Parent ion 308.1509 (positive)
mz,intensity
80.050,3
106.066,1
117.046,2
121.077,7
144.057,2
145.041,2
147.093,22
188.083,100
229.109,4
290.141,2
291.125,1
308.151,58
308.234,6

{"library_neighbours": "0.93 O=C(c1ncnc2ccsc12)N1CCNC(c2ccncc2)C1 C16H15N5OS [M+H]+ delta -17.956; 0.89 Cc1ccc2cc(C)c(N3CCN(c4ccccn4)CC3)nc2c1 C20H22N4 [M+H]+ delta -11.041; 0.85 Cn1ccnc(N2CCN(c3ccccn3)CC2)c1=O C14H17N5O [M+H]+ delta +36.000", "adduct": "[M+H]+", "candidate_formulas": "C17H17N5O (+1.0 ppm), C14H18FN5O2 (-2.7 ppm), C9H21N7O3S (+3.1 ppm); 24 CHNOPSFCl formulas within 10 ppm", "formula": "C17H17N5O", "fragments": "229.109 C12H13N4O+; 188.083 C10H10N3O+; 147.093 C9H11N2+; 121.077 C7H9N2+", "smiles": "Cc1nc(C(=O)N2CCNC(c3ccncc3)C2)ccc1C#N", "name": "2-methyl-6-[3-(pyridin-4-yl)piperazine-1-carbonyl]pyridine-3-carbonitrile", "instrument": "Bruker timsTOF Pro 2", "collision_energy": "20 eV", "ccs": "179.7"}
